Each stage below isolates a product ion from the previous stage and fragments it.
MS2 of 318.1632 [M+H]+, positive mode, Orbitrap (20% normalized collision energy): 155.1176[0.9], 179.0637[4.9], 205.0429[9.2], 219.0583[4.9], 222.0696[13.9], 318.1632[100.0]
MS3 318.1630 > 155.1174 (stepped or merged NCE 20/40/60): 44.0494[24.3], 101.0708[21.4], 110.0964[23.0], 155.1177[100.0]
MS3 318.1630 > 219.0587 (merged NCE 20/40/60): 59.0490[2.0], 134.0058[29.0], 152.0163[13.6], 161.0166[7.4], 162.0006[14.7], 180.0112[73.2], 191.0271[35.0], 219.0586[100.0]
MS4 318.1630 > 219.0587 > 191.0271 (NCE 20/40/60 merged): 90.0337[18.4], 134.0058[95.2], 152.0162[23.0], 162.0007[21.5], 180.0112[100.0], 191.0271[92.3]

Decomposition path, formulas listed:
C17H24N3OS+ -(C6H13N)-> C11H11N2OS+ -(C2H4)-> C9H7N2OS+
{"formula": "C17H23N3OS", "name": "4-ETHYL-N-(4-METHYLCYCLOHEXYL)-2-(1H-PYRROL-1-YL)-1,3-THIAZOLE-5-CARBOXAMIDE", "smiles": "CCc1nc(-n2cccc2)sc1C(=O)NC1CCC(C)CC1"}
